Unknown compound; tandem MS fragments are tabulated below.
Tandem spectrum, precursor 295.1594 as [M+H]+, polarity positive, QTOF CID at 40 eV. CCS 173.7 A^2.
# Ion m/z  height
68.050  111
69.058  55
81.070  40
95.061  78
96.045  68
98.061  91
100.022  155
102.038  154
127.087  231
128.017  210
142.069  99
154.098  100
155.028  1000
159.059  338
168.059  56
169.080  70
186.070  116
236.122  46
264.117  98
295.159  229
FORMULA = C14H22N4OS
GROUPS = amide; aniline nitrogen; pyrrolidine
SMILES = C1CCC(c2nsc(N3CCC(C(=O)NC)C3)n2)CC1
